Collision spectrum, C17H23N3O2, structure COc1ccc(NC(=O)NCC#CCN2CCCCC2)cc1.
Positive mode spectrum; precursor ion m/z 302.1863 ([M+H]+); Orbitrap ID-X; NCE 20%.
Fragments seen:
strong (>30%): 154.1226 217.0973 [C12H13N2O2+] 302.1866 [C17H24N3O2+]
medium (5-30%): 68.0494 [C4H6N+] 153.1386 [C9H17N2+]
weak (<5%): 86.0963 [C5H12N+] 136.1120 [C9H14N+] 179.1179 [C10H15N2O+]
